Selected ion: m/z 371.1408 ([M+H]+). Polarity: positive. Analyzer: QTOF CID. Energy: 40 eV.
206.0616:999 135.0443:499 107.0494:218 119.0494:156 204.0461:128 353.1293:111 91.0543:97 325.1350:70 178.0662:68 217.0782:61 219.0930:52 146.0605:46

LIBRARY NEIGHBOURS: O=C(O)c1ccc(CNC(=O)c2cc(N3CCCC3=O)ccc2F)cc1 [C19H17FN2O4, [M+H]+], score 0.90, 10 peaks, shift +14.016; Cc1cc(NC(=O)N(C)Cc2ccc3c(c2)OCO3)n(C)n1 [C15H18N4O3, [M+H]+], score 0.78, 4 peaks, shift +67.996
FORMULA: C20H19FN2O4
GROUPS: carboxylic acid, amide, lactam, benzene ring, aryl fluoride
SMILES: CN(Cc1ccc(C(=O)O)cc1)C(=O)c1cc(N2CCCC2=O)ccc1F
